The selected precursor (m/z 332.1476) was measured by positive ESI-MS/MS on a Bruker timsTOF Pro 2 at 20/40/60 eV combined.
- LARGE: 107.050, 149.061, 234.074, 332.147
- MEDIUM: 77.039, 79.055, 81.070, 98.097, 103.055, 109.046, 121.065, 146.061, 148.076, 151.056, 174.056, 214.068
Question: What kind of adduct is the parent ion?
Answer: [M+H]+
Question: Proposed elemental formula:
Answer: C16H20F3NO3
Question: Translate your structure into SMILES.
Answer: O=C(CCc1ccccc1OC(F)(F)F)NC1CCC(O)CC1
Question: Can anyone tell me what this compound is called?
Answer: N-(4-hydroxycyclohexyl)-3-[2-(trifluoromethoxy)phenyl]propanamide
